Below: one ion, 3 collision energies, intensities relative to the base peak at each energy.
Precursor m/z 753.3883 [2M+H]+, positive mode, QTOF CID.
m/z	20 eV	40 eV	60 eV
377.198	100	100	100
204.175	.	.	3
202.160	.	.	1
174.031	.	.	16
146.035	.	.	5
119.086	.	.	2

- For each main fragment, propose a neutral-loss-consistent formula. 377.198 C22H25N4O2+; 174.031 C8H4N3O2+
- Formula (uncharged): C22H24N4O2
- Proposed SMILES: Cc1ccc(CC2CCN(C(=O)c3cc4c(=O)[nH]cnc4cn3)CC2)cc1C
- Identified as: 6-{4-[(3,4-dimethylphenyl)methyl]piperidine-1-carbonyl}-3H,4H-pyrido[3,4-d]pyrimidin-4-one
